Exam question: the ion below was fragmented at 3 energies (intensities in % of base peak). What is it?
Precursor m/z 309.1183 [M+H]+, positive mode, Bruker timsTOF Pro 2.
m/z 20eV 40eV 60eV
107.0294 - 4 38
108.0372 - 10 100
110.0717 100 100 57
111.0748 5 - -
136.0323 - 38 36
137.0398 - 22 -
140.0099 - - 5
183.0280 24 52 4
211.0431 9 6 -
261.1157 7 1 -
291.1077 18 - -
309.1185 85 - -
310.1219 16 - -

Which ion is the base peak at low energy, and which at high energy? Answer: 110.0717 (C5H8N3+) and 108.0372 (C7H5F+), respectively.
FORMULA	C14H17FN4OS
SMILES	O=C(NCCc1nncn1C)c1ccc(F)c(CSC)c1
NAME	4-fluoro-N-[2-(4-methyl-4H-1,2,4-triazol-3-yl)ethyl]-3-[(methylsulfanyl)methyl]benzamide
